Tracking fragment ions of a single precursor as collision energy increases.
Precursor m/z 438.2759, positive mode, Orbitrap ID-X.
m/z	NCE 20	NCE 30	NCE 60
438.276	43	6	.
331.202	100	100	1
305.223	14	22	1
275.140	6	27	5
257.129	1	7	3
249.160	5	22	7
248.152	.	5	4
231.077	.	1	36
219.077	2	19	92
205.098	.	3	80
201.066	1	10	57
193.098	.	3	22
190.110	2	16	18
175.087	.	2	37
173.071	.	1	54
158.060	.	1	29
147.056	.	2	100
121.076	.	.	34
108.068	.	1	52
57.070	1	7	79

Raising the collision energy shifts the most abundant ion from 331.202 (C19H27N2O3+) to 147.056 (C8H7N2O+).
{"adduct": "[M+H]+", "fragments": "331.202 C19H27N2O3+, 305.223 C18H29N2O2+, 275.140 C15H19N2O3+, 249.160 C14H21N2O2+, 219.077 C11H11N2O3+, 201.066 C11H9N2O2+, 193.098 C10H13N2O2+, 175.087 C10H11N2O+", "formula": "C26H35N3O3", "smiles": "c1cc(N(CC(C)C)CC(C)C)c(NC(=O)Nc2ccc(C)cc2)cc1C1CC1C(=O)O", "name": "IDO-IN-4"}
